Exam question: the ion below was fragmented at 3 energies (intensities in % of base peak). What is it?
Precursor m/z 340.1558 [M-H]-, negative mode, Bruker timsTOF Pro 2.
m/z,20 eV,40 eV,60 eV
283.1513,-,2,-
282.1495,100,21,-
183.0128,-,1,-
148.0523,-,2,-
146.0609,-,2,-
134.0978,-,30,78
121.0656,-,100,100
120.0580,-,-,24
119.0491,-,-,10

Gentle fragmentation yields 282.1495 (C18H20NO2-) as the main ion, while stronger fragmentation makes 121.0656 (C8H9O-) the main ion.
Determine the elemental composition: C20H23NO4
SMILES: CCc1cccc(C)c1NC(=O)c1cc(C)c(OCC(=O)O)c(C)c1
Identified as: 2-{4-[(2-ethyl-6-methylphenyl)carbamoyl]-2,6-dimethylphenoxy}acetic acid
